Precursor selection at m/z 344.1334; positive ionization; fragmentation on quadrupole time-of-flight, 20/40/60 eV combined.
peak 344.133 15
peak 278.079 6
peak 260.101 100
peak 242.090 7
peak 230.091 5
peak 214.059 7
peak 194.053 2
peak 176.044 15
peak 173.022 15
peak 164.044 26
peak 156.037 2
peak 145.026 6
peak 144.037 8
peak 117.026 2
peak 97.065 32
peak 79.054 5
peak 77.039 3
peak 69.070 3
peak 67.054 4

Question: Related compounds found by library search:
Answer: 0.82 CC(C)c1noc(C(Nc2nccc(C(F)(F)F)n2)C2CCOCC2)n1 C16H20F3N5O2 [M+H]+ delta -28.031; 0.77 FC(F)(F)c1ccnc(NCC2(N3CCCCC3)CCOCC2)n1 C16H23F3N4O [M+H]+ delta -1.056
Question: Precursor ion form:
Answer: [M+H]+
Question: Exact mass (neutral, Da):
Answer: 343.1256
Question: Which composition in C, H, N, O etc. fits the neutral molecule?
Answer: C14H16F3N5O2
Question: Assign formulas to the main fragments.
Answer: 260.101 C11H13F3N3O+, 164.044 C5H5F3N3+, 97.065 C6H9O+
Question: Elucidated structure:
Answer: Cc1noc(C(Nc2nccc(C(F)(F)F)n2)C2CCOCC2)n1
Question: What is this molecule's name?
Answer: N-[(3-methyl-1,2,4-oxadiazol-5-yl)(oxan-4-yl)methyl]-4-(trifluoromethyl)pyrimidin-2-amine
